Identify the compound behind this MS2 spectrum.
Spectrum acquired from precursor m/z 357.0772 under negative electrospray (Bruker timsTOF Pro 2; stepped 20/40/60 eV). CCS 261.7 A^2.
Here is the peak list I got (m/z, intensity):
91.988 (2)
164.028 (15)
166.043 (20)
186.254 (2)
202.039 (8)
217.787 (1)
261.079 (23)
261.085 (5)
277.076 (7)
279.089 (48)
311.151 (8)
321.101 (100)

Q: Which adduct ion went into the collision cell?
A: [M+Cl]-
Q: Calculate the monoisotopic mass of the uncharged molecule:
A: 322.1084
Q: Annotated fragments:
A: 321.101 C16H18ClN2O3-; 279.089 C14H16ClN2O2-; 261.079 C14H14ClN2O-
Q: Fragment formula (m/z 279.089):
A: C14H16ClN2O2-
Q: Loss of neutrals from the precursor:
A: ClH (hydrogen chloride) to 321.101
Q: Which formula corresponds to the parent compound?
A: C16H19ClN2O3
Q: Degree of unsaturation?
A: 8
Q: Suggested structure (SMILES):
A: CC(=O)N1CC(O)CC1C(=O)NC1(c2cccc(Cl)c2)CC1
